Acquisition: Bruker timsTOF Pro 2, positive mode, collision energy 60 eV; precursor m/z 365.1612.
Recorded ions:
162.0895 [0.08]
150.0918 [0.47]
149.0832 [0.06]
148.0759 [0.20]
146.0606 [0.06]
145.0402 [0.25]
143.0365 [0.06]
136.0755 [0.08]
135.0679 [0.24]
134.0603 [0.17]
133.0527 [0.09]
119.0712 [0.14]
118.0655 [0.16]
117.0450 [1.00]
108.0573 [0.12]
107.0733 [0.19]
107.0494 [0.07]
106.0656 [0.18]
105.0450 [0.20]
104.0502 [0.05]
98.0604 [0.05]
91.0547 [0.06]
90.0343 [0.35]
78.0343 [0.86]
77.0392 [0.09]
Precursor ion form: [M+H]+
Deduce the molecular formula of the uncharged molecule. C20H20N4O3
Compound: 1-(3-methoxyphenyl)-4-[3-(pyridin-2-yl)-1,2-oxazole-5-carbonyl]piperazine
Structure, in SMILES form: COc1cccc(N2CCN(C(=O)c3cc(-c4ccccn4)no3)CC2)c1
